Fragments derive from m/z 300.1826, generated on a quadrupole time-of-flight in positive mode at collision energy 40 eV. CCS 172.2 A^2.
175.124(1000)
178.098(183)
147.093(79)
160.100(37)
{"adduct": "[M+H]+", "formula": "C16H21N5O", "precursor_ion": "C16H22N5O+", "rdbe": "9", "smiles": "COc1ccnc(N2CCCC2c2nc3c([nH]2)CCCC3)n1"}
